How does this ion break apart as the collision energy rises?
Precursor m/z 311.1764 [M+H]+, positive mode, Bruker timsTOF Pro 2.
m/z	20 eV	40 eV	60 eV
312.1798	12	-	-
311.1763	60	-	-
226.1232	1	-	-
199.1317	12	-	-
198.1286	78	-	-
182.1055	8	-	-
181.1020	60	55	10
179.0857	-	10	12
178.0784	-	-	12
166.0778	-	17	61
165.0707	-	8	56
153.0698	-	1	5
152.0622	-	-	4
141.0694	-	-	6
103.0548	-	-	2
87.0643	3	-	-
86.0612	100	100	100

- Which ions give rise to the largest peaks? 198.1286 C14H16N+, 181.1020 C14H13+, 179.0857 C14H11+, 178.0784 C14H10+, 166.0778 C13H10+, 165.0707 C13H9+, 86.0612 C4H8NO+
- Proposed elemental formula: C19H22N2O2
- Structure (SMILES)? O=C(NCCc1ccc(-c2ccccc2)cc1)C1COCCN1
